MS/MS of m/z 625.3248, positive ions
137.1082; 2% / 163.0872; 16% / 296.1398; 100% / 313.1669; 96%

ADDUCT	[2M+H]+
NEUTRAL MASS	312.1586
FORMULA	C17H20N4O2
FRAGMENTS	313.1669 C17H21N4O2+; 296.1398 C17H18N3O2+; 163.0872 C9H11N2O+
GROUPS	amide; benzene ring; pyrazole
SMILES	Cc1ccc(C(N)=O)cc1NC(=O)c1cnn2c1CC(C)CC2
INSTRUMENT	Bruker timsTOF Pro 2
COLLISION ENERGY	stepped 20/40/60 eV
CCS	245.7
